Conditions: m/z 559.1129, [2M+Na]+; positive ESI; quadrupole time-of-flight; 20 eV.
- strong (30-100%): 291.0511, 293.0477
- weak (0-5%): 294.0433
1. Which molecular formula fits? C12H13ClN2O3
